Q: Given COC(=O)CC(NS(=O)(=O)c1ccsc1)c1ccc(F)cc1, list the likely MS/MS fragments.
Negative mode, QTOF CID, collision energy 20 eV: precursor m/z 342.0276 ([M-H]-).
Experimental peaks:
Peak m/z  Intensity (%)
161.969  100
342.027  53
322.022  24
267.991  20
146.958  16
73.028  12
310.000  4
CCS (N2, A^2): 182.2
